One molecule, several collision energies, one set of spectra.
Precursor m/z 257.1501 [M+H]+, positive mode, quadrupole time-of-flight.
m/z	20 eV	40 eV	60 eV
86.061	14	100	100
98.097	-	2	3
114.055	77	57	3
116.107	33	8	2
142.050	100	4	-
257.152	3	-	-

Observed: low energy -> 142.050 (C6H8NO3+) base peak; high energy -> 86.061 (C4H8NO+) base peak.
MS2 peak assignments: 142.050 C6H8NO3+, 116.107 C6H14NO+, 114.055 C5H8NO2+, 86.061 C4H8NO+
Formula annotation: C12H20N2O4
Structure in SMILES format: CC1CN(C(=O)CN2CCOCC2=O)CCCO1
